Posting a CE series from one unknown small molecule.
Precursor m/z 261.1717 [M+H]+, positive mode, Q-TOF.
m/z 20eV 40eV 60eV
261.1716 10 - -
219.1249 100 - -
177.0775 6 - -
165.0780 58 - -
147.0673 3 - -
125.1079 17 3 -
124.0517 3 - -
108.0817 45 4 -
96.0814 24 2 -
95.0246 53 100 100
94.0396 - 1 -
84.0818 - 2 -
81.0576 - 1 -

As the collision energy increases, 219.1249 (C11H15N4O+) gives way to 95.0246 (C4H3N2O+) as the dominant ion.
Question: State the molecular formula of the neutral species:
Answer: C14H20N4O
Question: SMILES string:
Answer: CC(C)n1nccc1C(=O)N(CCC#N)CC1CC1
